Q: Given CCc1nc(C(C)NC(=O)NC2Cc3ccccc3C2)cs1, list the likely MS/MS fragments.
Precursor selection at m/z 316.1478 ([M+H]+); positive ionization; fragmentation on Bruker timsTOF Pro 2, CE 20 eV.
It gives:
**strong** 140.0534 [C7H10NS+]
**medium** 157.0796 [C7H13N2S+] 183.0592 [C8H11N2OS+]
**weak** 134.0969 [C9H12N+]
CCS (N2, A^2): 178.8
